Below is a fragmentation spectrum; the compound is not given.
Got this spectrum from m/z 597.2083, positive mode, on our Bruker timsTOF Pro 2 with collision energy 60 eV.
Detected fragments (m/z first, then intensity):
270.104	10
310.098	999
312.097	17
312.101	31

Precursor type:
[2M+Na]+
Molecular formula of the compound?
C15H17N3OS
SMILES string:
CC(C)C1CN(C(=O)c2cscn2)c2ccccc2N1
